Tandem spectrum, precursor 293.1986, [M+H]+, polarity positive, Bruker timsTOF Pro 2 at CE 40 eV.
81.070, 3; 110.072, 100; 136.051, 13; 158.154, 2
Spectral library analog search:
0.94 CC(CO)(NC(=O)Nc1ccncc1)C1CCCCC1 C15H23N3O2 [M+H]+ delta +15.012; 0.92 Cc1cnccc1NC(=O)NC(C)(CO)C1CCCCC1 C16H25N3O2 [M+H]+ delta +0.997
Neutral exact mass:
292.1899
What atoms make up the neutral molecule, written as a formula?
C15H24N4O2
Enter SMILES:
Cc1nnccc1NC(=O)NCCC1CCC(C)(C)CO1
